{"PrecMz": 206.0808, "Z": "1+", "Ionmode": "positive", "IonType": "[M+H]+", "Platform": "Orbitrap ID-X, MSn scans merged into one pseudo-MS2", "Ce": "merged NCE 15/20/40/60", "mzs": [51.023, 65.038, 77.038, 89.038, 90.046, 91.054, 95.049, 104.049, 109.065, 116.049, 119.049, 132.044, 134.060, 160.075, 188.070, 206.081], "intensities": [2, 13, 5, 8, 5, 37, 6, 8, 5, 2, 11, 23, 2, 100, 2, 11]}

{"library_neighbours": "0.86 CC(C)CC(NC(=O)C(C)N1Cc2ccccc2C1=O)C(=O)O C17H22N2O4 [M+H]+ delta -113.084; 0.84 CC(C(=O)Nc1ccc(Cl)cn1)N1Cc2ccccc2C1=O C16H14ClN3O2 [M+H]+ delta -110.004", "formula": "C11H11NO3", "precursor_ion": "C11H12NO3+", "diagnostic_ions": "91.054 = benzyl/tropylium, 77.038 = phenyl", "rdbe": "7", "smiles": "CC(C(=O)O)N1Cc2ccccc2C1=O"}
